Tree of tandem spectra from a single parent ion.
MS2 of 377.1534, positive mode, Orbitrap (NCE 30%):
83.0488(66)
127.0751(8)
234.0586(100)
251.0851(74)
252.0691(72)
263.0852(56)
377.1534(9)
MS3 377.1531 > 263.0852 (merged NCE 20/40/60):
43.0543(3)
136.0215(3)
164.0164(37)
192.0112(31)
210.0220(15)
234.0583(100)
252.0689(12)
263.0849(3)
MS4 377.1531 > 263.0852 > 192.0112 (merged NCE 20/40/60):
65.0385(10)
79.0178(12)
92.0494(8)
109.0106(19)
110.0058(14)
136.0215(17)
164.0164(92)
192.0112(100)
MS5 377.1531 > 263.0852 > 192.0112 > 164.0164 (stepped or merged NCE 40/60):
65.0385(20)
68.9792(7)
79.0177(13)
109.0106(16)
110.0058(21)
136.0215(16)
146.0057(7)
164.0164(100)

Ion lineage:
C19H25N2O4S+ -(C6H10O2)-> C13H15N2O2S+ -(C4H9N)-> C9H6NO2S+ -(CO)-> C8H6NOS+
Adduct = [M+H]+
Formula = C19H24N2O4S
Name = 3-{1,4-DIOXA-8-AZASPIRO[4.5]DECANE-8-CARBONYL}-2-METHYL-5-PROPYL-4H,5H-THIENO[3,2-C]PYRIDIN-4-ONE
Smiles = CCCn1ccc2sc(C)c(C(=O)N3CCC4(CC3)OCCO4)c2c1=O
